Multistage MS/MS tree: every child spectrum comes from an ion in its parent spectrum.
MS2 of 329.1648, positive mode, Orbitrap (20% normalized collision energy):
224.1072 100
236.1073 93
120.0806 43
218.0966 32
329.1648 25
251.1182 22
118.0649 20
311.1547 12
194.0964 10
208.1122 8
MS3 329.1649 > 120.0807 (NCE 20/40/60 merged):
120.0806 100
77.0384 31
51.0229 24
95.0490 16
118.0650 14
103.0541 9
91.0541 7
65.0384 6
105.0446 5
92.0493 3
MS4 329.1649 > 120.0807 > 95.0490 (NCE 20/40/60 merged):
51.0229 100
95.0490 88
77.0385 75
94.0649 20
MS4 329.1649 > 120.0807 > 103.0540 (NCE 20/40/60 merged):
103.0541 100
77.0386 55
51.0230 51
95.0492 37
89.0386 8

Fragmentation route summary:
C22H21N2O+ -(C14H11NO)-> C8H10N+ -(H3N)-> C8H7+
Adduct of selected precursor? [M+H]+. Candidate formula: C22H20N2O. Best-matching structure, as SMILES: O=C(c1ccccc1)C1N(c2ccccc2)CCN1c1ccccc1.
